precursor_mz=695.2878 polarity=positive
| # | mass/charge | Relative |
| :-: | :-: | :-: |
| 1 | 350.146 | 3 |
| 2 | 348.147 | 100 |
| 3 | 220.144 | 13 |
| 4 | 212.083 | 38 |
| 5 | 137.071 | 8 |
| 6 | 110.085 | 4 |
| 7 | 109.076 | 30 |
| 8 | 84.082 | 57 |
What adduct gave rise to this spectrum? [2M+H]+
Candidate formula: C18H22ClN3O2
Which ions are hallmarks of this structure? 84.082 = tetrahydropyridinium (piperidine type)
Structure, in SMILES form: Cc1n[nH]c(C)c1CC(=O)N1CCCC(Oc2ccccc2Cl)C1
Instrument: Bruker timsTOF Pro 2
Energy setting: 60 eV
Collision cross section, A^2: 260.3
